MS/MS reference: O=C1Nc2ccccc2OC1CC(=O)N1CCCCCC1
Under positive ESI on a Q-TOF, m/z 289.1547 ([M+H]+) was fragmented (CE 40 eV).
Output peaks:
100.113   178 C6H14N+, 120.045   712 C7H6NO+, 148.040   999 C8H6NO2+,
190.051   77 C10H8NO3+
CCS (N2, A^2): 167.0
